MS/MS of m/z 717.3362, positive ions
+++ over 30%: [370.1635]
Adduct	[2M+Na]+
Formula	C19H25NO5
Rdbe	8
Instrument	Bruker timsTOF Pro 2
Collision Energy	20/40/60 eV combined
Ccs	244.1
